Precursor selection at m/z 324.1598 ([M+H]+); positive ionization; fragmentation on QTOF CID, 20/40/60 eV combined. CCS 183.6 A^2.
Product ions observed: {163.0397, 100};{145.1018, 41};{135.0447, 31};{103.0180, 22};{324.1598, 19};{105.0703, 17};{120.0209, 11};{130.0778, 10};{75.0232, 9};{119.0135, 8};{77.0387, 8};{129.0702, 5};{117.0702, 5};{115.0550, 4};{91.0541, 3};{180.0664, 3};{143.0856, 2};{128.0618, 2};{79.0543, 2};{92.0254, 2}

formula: C20H21NO3
smiles: COC(=O)c1ccc(C(=O)NC(c2ccc(C)cc2)C2CC2)cc1
